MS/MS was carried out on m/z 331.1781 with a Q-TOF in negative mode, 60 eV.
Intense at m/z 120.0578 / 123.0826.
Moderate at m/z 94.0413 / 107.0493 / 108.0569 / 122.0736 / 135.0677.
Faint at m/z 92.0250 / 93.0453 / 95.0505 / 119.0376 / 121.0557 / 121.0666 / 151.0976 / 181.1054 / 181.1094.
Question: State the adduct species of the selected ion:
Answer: [M-H]-
Question: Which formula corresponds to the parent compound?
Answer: C17H24N4O3
Question: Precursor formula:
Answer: C17H23N4O3-
Question: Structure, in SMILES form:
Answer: CCc1cc(C(=O)N(C)CC2OCCC2c2ncn[nH]2)oc1CC
